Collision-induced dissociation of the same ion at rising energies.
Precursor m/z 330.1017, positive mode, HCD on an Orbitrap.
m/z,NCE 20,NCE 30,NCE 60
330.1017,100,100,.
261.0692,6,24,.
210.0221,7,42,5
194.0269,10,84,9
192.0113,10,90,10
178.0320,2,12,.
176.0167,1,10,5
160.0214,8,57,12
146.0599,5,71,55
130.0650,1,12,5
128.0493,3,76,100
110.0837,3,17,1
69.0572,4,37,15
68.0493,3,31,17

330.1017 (C15H16N5O2S+) is most intense at low collision energy but is overtaken by 128.0493 (C9H6N+) at high collision energy.
Precursor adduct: [M+H]+. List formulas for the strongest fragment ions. 261.0692 C13H13N2O2S+; 194.0269 C9H8NO2S+; 192.0113 C9H6NO2S+; 130.0650 C9H8N+; 128.0493 C9H6N+; 69.0572 C4H7N+; 68.0493 C4H6N+. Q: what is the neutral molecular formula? C15H15N5O2S. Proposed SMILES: O=S(=O)(c1cccc2cccnc12)N1CCC(n2ccnn2)C1.
